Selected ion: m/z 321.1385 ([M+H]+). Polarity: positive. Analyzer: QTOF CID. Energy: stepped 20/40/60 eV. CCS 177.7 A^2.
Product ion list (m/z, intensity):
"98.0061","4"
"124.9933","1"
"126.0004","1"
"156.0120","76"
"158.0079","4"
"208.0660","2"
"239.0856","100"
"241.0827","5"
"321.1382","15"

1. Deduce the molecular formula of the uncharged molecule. C15H20N4O2S
2. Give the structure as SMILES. COCc1nc(C(=O)N2CCCC2Cn2cc(C)cn2)cs1
